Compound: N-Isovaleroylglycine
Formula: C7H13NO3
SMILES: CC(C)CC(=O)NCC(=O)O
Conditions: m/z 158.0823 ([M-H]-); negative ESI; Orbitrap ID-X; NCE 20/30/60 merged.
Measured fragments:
72.045[2][C3H6NO-] 74.024[100][C2H4NO2-] 98.061[4][C5H8NO-] 114.092[12][C6H12NO-] 158.082[20][C7H12NO3-]
